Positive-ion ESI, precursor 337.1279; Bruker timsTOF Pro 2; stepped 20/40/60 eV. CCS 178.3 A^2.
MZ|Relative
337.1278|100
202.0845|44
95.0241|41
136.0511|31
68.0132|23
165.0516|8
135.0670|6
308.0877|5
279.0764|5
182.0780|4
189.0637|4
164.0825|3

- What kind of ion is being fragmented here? [M+H]+
- Molecular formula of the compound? C16H15F3N4O
- Proposed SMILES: Cc1ncc(C(=O)NC2(c3cccc(C(F)(F)F)c3)CC2)c(N)n1
